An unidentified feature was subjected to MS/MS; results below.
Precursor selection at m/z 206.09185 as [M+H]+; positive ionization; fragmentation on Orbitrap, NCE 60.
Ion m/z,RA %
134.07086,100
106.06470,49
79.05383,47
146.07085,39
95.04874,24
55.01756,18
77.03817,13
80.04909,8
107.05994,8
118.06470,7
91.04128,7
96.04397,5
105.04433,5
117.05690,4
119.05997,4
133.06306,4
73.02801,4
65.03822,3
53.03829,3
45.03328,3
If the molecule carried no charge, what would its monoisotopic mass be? 205.0851. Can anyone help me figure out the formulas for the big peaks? 146.07085 C8H8N3+; 134.07086 C7H8N3+; 133.06306 C7H7N3+; 73.02801 C3H5O2+; 55.01756 C3H3O+; 45.03328 C2H5O+. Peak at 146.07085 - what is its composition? C8H8N3+. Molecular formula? C10H11N3O2. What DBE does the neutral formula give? 7. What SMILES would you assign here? Cc1cnc2nn(CCC(=O)O)cc2c1.
